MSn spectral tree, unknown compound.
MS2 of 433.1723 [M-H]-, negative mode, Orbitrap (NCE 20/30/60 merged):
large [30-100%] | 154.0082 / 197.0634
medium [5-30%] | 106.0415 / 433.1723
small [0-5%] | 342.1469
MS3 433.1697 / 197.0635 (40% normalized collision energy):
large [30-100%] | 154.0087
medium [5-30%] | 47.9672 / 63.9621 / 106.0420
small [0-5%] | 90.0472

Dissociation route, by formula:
C21H26FN4O3S-, minus C11H13FN4O gives C10H13O2S-
Elemental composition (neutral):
C21H27FN4O3S
Which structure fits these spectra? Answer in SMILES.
CC(C)S(=O)(=O)c1ccc(CC(=O)NCC2CCN(c3ncc(F)cn3)CC2)cc1
